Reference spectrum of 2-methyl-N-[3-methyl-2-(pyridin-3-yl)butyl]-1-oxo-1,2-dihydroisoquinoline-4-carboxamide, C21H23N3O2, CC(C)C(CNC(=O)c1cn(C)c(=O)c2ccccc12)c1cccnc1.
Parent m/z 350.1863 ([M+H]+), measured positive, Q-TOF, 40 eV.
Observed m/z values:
92.0502 -> 12
106.0659 -> 14
120.0817 -> 38
132.0818 -> 12
133.0890 -> 13
148.1127 -> 100
158.0606 -> 4
160.0767 -> 17
185.0720 -> 2
186.0558 -> 80
191.1188 -> 3
203.0821 -> 6
350.1874 -> 12
CCS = 190.6
